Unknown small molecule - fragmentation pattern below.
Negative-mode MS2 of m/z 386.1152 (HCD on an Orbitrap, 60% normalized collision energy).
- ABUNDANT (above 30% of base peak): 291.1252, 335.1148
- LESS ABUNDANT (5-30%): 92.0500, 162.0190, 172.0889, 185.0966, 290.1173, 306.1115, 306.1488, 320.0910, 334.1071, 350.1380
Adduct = [M+Cl]-
Formula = C21H21NO4
Smiles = CC1(C)C(=O)C(C)(C)c2cc(C(=O)Nc3ccc(C(=O)O)cc3)ccc21
